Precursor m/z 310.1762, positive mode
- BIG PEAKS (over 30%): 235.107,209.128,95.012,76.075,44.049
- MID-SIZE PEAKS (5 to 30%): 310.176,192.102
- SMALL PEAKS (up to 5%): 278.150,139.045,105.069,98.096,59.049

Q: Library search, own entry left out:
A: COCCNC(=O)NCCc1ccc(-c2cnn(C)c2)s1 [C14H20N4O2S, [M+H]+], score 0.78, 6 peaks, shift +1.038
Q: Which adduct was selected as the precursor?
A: [M+H]+
Q: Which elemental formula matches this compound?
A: C15H23N3O4
Q: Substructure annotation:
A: amide; methoxy; urea; piperidine; furan
Q: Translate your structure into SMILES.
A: COCCNC(=O)NCC1CCN(C(=O)c2ccoc2)CC1
Q: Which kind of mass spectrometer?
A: Orbitrap ID-X
Q: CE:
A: NCE 20/30/60 merged
